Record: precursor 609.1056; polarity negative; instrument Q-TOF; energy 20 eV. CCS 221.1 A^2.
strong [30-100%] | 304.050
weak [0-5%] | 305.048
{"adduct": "[2M-H]-", "formula": "C11H15NO7S", "groups": "carboxylic acid, alcohol, methoxy, sulfonamide, benzene ring", "name": "2-(3,4-dimethoxybenzenesulfonamido)-3-hydroxypropanoic acid", "smiles": "S(=O)(=O)(NC(CO)C(=O)O)c1ccc(OC)c(OC)c1"}
